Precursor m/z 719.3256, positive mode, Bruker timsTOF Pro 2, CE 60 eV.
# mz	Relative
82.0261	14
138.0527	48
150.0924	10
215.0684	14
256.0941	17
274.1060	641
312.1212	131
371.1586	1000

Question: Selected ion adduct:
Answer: [2M+Na]+
Question: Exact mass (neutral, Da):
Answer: 348.1685
Question: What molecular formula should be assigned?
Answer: C18H24N2O5
Question: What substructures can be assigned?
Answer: carboxylic acid, amide, benzene ring, pyrrolidine
Question: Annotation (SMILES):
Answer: CCOc1ccccc1C(CC(=O)N1CCCC1C(=O)O)NC(C)=O
